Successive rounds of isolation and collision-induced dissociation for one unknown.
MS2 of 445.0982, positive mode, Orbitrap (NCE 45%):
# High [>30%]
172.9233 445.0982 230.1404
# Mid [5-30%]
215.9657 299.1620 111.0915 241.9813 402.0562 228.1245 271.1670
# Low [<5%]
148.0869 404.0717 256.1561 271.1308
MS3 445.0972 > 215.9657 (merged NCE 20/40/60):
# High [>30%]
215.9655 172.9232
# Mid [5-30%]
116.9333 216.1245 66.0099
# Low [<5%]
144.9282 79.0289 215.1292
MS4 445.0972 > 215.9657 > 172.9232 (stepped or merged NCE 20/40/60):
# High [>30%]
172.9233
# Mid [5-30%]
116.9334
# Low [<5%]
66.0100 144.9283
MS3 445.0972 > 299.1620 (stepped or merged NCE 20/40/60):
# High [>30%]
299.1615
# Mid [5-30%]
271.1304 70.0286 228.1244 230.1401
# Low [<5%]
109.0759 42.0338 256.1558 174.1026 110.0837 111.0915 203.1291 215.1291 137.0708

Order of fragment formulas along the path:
C19H22BrN6O2+ -(C12H15N5)-> C7H7BrNO2+ -(C2H5N)-> C5H2BrO2+
C19H22BrN6O2+ -(C4H3BrO)-> C15H19N6O+
Note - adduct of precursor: [M+H]+. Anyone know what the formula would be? C19H21BrN6O2. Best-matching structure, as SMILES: Cc1nn(-c2ccc(N3CCN(C(=O)c4ccc(Br)o4)CC3)nn2)c(C)c1C.
